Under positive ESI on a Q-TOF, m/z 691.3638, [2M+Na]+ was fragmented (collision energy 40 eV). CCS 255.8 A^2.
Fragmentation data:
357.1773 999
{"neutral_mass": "334.1868", "formula": "C16H25F3N2O2"}
